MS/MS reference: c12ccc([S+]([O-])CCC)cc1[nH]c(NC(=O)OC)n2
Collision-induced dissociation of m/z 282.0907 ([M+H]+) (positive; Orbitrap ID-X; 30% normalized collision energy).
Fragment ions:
190.007,8 "C8H4N3OS+"|191.069,20|
192.077,6 "C9H10N3O2+"|207.010,8|
208.018,100 "C8H6N3O2S+"|222.034,20 "C9H8N3O2S+"|
239.036,17 "C9H9N3O3S+"|240.044,85 "C9H10N3O3S+"
